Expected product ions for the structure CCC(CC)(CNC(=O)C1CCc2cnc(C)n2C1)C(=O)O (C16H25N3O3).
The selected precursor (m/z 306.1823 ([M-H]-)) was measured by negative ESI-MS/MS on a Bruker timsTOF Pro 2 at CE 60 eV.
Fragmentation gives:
94.054 = 0.630 (C5H6N2-)
95.062 = 0.175 (C5H7N2-)
107.062 = 0.446 (C6H7N2-)
120.069 = 0.035 (C7H8N2-)
135.092 = 1.000 (C8H11N2-)
CCS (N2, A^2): 179.1
